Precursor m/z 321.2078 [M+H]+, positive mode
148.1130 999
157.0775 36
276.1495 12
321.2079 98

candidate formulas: C20H24N4 (+1.3 ppm), C12H25F5N4 (+1.8 ppm), C19H28O4 (+5.5 ppm), C17H30F2OS (+6.2 ppm), C14H29ClN4O2 (+8.2 ppm); 18 CHNOPSFCl formulas within 10 ppm
formula: C20H24N4
precursor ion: C20H25N4+
fragments: 157.0775 C10H9N2+, 148.1130 C10H14N+
smiles: CN(C)CC(NCc1ccc(-n2ccnc2)cc1)c1ccccc1
instrument: Bruker timsTOF Pro 2
collision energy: 20 eV
ccs: 185.8
